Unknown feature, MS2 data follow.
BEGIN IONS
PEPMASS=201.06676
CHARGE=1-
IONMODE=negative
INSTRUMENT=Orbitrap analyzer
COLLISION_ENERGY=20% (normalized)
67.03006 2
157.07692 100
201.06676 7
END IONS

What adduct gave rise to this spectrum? [M-H]-. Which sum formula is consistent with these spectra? C11H10N2O2. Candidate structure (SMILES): Cc1cc(-n2ccnc2)ccc1C(=O)O.
